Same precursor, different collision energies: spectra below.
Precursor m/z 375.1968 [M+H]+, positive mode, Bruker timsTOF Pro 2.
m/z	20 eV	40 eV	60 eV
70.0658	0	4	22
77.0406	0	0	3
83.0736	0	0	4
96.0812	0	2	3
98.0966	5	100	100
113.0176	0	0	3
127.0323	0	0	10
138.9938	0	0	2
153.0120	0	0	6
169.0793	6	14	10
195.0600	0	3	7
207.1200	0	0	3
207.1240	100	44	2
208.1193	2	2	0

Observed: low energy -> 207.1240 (C10H15N4O+) base peak; high energy -> 98.0966 (C6H12N+) base peak.
- Elemental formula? C18H26N6OS
- Annotation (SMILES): CC1CCc2nc(NC(=O)Nc3ccn(C4CCN(C)CC4)n3)sc2C1
